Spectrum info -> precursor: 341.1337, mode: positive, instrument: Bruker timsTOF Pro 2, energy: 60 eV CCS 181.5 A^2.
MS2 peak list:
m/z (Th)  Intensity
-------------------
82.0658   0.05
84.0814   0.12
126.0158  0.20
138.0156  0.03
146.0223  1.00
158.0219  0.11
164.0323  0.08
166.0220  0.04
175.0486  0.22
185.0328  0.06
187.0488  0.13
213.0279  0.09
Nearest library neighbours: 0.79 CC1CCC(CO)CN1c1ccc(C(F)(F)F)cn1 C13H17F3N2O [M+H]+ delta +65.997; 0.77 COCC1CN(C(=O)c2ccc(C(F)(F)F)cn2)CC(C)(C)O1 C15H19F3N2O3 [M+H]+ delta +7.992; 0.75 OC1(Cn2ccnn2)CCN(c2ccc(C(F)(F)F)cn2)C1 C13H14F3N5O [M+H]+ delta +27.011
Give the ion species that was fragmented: [M+H]+
Monoisotopic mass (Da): 340.1259
Chemical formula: C14H15F3N6O
For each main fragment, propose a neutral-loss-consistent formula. 146.0223 C6H3F3N+, 84.0814 C5H10N+, 82.0658 C5H8N+
Fingerprint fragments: 84.0814 = tetrahydropyridinium (piperidine type)
Canonical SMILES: NC1CCCN(C(=O)c2cn(-c3ccc(C(F)(F)F)cn3)nn2)C1
